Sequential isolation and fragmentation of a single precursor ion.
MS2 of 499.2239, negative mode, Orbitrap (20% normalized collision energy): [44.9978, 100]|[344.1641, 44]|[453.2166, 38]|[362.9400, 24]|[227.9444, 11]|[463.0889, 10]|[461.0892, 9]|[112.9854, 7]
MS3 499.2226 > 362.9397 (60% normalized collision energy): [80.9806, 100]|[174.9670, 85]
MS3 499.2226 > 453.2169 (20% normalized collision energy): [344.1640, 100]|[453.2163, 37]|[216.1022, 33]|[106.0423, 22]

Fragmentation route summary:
C30H31N2O5- -(CH2O2)-> C29H29N2O3-
By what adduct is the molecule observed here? [M+HCOO]-. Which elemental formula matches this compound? C29H30N2O3. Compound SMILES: Cc1ccc(C(NC(=O)Cc2ccc(OCc3c(C)noc3C)cc2)c2ccccc2)c(C)c1.
